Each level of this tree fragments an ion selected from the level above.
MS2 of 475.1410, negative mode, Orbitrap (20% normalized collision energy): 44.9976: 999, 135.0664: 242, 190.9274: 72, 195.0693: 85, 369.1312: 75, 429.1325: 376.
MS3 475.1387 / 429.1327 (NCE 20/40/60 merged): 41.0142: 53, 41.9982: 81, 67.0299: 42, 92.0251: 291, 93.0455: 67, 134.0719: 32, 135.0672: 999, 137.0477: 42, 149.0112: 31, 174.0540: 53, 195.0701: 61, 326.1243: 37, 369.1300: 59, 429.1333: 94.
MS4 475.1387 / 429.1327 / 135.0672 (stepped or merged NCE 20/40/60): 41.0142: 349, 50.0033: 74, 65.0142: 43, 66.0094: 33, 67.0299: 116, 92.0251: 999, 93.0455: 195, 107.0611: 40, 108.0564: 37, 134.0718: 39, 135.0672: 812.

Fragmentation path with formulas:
C20H23N6O6S-, minus CH2O2 gives C19H21N6O4S-, minus C13H14N2O4S gives C6H7N4-
Which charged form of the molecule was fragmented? [M+HCOO]-
Which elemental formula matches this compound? C19H22N6O4S
Library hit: N-(3,4-DIMETHOXYPHENYL)-2-[3-OXO-7-(THIOMORPHOLIN-4-YL)-2H,3H-[1,2,4]TRIAZOLO[4,3-A]PYRIMIDIN-2-YL]ACETAMIDE
Annotation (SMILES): COc1ccc(NC(=O)Cn2nc3nc(N4CCSCC4)ccn3c2=O)cc1OC
